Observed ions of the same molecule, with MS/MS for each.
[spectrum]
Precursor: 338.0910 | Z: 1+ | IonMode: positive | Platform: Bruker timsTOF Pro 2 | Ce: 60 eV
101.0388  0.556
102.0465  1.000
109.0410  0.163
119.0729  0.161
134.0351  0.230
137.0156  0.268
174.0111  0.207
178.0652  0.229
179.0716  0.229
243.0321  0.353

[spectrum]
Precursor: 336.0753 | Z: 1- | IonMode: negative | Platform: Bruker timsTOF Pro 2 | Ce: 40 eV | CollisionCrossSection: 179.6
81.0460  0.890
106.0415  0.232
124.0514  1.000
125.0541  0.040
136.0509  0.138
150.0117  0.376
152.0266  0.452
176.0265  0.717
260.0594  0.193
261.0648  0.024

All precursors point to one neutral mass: 337.0837 from 338.0910 as [M+H]+; 337.0826 from 336.0753 as [M-H]-.
formula	C15H16ClN3O4
fragments	from the [M+H]+ precursor, 243.0321 C13H8ClN2O+, 137.0156 C8H6Cl+, 134.0351 C6H4N3O+, 102.0465 C8H6+, 101.0388 C8H5+
smiles	COC(CNC(=O)c1n[nH]c(C)c1C(=O)O)c1cccc(Cl)c1
name	3-{[2-(3-chlorophenyl)-2-methoxyethyl]carbamoyl}-5-methyl-1H-pyrazole-4-carboxylic acid
